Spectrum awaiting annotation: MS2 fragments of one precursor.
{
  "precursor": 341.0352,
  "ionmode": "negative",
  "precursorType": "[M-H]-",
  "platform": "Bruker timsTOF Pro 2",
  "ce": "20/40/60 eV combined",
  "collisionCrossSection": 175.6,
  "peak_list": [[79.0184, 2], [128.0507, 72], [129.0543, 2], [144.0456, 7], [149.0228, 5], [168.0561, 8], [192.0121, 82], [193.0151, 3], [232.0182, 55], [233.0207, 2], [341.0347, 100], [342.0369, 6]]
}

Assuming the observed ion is [M-H]-, M is 341.0352 + 1.0073 = 342.0425 Da.
Mass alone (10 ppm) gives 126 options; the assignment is C15H10N4O4S, error +0.6 ppm, RDBE 13.
My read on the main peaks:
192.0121 C9H6NO2S-, loss of C6H3N3O2
128.0507 C9H6N-, loss of C6H3N3O4S
Fragmentation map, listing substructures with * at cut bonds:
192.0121 *S(=O)(=O)c1cccc2ncccc12
128.0507 *c1cccc2ncccc12
Assigned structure O=S(=O)(Nc1nnc(-c2ccco2)o1)c1cccc2ncccc12; molecular formula C15H10N4O4S.
Exact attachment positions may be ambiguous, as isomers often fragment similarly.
